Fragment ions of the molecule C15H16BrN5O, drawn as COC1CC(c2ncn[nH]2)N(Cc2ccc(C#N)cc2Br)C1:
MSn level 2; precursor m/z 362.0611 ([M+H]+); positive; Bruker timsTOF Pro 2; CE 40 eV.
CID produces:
115.0416	3
119.0481	3
193.9607	100
261.0027	58
293.0293	30
CCS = 172.5
